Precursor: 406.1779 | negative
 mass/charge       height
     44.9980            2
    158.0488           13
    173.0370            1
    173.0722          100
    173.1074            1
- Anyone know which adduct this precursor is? [M+HCOO]-
- Chemical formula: C22H23N3O2
- Molecular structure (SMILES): Cn1c(=O)ccc2ccc(NC(=O)NC3(C)CCCc4ccccc43)cc21
- MS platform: Orbitrap ID-X
- Which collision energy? NCE 60
